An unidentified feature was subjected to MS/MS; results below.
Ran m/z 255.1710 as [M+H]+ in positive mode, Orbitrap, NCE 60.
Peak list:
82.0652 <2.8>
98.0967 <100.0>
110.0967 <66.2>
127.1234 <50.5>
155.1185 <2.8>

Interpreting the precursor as [M+H]+ gives M = 255.1710 - 1.0073, i.e. 254.1637 Da.
Considering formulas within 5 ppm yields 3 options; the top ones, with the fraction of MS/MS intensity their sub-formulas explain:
C10H23FN2O4 -1.8 ppm, 0%
C13H22N2O3 +2.7 ppm, 100%
C11H24F2N2S +3.5 ppm, 68%
Assigning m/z 155.1185 as C8H15N2O+ works for C13H22N2O3; the same peak has no subformula in C11H24F2N2S.
Fragment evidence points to C13H22N2O3; deviation +2.7 ppm, 4 rings plus double bonds.
Explained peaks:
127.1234 C7H15N2+, loss of C6H8O3
110.0967 C7H12N+, loss of C6H11NO3
98.0967 C6H12N+, loss of C7H11NO3
We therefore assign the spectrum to CC(C)(C)OC(=O)N1CCCCC12CCNC2=O, a compound of formula C13H22N2O3.
